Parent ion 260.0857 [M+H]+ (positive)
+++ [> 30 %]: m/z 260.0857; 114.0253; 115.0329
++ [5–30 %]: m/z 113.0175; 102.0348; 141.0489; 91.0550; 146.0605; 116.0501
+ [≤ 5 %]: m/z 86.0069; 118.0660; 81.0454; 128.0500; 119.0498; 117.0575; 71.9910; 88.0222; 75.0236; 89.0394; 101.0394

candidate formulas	C13H13N3OS (+1.9 ppm), C10H14FN3O2S (-2.5 ppm), C8H19FNO3PS (-8.9 ppm), C5H12ClF2N7O (+9.4 ppm); 25 CHNOPSFCl formulas within 10 ppm
formula	C13H13N3OS
fragments	141.0489 C6H9N2S+; 115.0329 C4H7N2S+; 114.0253 C4H6N2S+; 113.0175 C4H5N2S+; 102.0348 C7H4N+
smiles	Cn1ccnc1SCCOc1ccc(C#N)cc1
instrument	Bruker timsTOF Pro 2
collision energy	20/40/60 eV combined
ccs	161.7
